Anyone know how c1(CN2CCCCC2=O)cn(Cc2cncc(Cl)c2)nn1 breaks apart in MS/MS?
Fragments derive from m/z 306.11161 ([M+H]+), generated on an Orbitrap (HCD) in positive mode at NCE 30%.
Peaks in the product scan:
[82.06497, 19.0] = C5H8N+
[100.07553, 57.7] = C5H10NO+
[126.01037, 100.0] = C6H5ClN+
[136.07565, 23.5]
[139.00568, 14.4]
[152.02611, 22.4]
[179.03703, 84.2]
[278.10577, 20.9]
